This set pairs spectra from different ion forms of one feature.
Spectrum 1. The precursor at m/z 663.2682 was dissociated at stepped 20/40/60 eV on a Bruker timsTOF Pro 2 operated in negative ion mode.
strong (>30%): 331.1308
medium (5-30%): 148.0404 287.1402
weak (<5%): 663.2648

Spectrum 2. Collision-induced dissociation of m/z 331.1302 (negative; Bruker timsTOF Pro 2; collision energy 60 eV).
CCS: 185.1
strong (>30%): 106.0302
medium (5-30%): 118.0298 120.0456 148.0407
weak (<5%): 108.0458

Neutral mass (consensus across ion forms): 332.1377 from 663.2682 as [2M-H]-; 332.1375 from 331.1302 as [M-H]-
Formula	C17H20N2O5
Fragments	from the [2M-H]- precursor, 331.1308 C17H19N2O5-; 287.1402 C16H19N2O3-; 148.0404 C8H6NO2-
Smiles	CC1CCC(NC(=O)c2ccc3c(c2)NC(=O)CO3)(C(=O)O)CC1
